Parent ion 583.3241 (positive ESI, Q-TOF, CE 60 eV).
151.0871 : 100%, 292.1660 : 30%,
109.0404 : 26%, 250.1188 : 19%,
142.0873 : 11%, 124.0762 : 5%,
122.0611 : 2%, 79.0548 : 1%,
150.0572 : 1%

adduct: [2M+H]+
neutral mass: 291.1583
formula: C15H21N3O3
precursor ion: C30H43N6O6+
smiles: OC(=O)C1CC2CCC1N2C(=O)c1cn(C(C)C)nc1C
